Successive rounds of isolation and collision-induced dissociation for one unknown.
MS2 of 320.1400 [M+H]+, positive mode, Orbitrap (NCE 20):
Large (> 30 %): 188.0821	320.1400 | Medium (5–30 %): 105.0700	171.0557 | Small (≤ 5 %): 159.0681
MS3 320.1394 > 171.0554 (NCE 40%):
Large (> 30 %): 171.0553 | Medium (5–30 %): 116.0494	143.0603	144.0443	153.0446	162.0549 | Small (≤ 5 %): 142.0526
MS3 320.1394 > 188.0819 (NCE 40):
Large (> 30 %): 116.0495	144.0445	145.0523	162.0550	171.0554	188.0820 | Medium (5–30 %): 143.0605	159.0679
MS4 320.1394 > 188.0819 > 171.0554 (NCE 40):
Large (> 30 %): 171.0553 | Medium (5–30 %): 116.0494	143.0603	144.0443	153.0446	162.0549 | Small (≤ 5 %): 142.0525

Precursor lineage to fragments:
C19H18N3O2+ -(C9H11NO)-> C10H7N2O+
C19H18N3O2+ -(C9H8O)-> C10H10N3O+ -(H3N)-> C10H7N2O+
State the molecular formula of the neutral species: C19H17N3O2
Output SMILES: O=C(CCc1ccccc1)NN=Cc1ccc2cccc(O)c2n1
